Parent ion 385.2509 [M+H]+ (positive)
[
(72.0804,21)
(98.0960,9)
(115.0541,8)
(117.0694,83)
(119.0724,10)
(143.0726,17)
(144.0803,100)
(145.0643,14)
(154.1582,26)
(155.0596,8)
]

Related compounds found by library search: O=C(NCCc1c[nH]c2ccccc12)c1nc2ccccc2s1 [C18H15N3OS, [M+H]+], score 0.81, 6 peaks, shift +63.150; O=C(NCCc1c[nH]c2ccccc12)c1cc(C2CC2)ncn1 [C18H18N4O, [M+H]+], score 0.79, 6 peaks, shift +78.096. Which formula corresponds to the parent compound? C20H36N2O3S. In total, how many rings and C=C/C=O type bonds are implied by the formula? 4. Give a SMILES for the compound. CCCCCCCN(CC)CCCC(O)c1ccc(NS(C)(=O)=O)cc1. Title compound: Ibutilide. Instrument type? Orbitrap ID-X. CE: 60% (normalized).
